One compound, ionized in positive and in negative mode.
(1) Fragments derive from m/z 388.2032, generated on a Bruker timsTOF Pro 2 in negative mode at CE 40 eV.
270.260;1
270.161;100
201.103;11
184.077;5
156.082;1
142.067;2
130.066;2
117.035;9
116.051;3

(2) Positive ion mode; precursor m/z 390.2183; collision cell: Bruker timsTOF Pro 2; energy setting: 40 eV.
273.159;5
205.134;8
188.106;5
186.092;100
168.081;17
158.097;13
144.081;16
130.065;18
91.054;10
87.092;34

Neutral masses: 389.2105 from 388.2032 as [M-H]-, 389.2110 from 390.2183 as [M+H]+.
Formula	C24H27N3O2
Fragments	from the [M-H]- precursor, 270.161 C16H20N3O-; 201.103 C12H13N2O-; 184.077 C12H10NO-; 117.035 C8H5O-
Name	4-(1H-indol-3-yl)-1-[4-(2-phenylacetyl)piperazin-1-yl]butan-1-one
Smiles	O=C(CCCc1c[nH]c2ccccc12)N1CCN(C(=O)Cc2ccccc2)CC1
